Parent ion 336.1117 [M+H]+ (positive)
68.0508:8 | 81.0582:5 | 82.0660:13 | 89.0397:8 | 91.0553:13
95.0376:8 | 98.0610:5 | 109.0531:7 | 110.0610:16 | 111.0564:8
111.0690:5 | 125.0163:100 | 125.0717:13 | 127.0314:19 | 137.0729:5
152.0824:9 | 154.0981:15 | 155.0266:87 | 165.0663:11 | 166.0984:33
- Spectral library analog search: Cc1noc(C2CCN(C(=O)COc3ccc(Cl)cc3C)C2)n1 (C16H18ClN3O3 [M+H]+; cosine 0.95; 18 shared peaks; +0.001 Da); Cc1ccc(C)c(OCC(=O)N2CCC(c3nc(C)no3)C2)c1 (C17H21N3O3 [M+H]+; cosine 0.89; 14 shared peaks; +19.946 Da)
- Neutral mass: 335.1037
- Composition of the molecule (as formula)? C16H18ClN3O3
- How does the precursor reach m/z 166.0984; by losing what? C8H7ClO2
- Output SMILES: C1CC(c2nc(C)no2)CN1C(=O)COc1cccc(Cl)c1C
- Compound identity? 2-(3-chloro-2-methylphenoxy)-1-[3-(3-methyl-1,2,4-oxadiazol-5-yl)pyrrolidin-1-yl]ethan-1-one
- MS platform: Bruker timsTOF Pro 2
- CE: 40 eV
- Collision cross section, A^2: 181.6
